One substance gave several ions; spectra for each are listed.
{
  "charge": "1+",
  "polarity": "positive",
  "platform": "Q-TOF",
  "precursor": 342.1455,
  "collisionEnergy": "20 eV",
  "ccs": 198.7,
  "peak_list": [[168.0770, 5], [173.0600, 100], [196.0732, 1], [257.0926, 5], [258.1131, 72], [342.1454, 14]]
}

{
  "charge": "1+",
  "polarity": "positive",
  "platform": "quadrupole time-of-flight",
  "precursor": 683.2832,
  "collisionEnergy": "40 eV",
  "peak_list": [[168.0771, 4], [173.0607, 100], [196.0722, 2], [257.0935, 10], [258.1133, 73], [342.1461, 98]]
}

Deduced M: 341.1382 from 342.1455 as [M+H]+, 341.1380 from 683.2832 as [2M+H]+.
- Identify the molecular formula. C18H19N3O4
- Interpreted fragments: from the [M+H]+ precursor, 258.1131 C15H16NO3+, 173.0600 C11H9O2+, 168.0770 C7H10N3O2+
- Molecular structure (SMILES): Cc1nnc(C2COCCN2C(=O)c2cc3cc(C)c(C)cc3o2)o1
